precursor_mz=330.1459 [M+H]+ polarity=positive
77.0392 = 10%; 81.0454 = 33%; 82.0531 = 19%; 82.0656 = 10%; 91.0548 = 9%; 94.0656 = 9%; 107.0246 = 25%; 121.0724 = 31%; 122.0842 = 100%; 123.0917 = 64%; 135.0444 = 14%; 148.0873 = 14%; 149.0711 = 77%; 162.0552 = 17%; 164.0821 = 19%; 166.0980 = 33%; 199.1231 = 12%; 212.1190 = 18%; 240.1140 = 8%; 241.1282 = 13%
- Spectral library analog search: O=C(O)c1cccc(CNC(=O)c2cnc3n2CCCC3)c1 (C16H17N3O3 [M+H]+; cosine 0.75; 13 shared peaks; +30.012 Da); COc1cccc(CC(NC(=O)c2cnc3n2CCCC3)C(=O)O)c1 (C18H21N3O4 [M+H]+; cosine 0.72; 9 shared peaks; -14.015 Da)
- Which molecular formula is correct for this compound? C17H19N3O4
- Fragmentation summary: 166.0980 C8H12N3O+; 149.0711 C8H9N2O+; 123.0917 C7H11N2+; 122.0842 C7H10N2+; 81.0454 C4H5N2+
- In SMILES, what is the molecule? C1CCc2ncc(C(=O)NC(C(=O)O)c3cccc(OC)c3)n2C1
- MS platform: Bruker timsTOF Pro 2
- Energy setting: 60 eV
- CCS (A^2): 186.7
